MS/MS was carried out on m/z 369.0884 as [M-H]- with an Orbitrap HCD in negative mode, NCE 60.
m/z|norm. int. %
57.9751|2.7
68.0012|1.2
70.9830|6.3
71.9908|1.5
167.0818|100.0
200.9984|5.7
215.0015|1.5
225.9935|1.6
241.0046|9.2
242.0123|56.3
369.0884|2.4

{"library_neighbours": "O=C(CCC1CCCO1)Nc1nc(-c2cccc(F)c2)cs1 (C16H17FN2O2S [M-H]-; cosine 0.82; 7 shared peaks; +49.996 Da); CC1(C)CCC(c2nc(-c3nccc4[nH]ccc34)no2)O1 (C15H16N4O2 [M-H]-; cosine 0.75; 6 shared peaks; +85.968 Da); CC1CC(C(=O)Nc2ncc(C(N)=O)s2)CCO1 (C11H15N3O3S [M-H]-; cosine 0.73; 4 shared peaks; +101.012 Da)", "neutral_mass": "370.0963", "candidate_formulas": "C17H17F3N2O2S (-1.6 ppm), C14H18N4O6S (+2.6 ppm), C16H15N6O3P (+3.7 ppm); 73 CHNOPSFCl formulas within 5 ppm", "formula": "C17H17F3N2O2S", "smiles": "c1cc(-c2csc(NC(=O)C3(C)CCOCC3)n2)cc(C(F)(F)F)c1"}
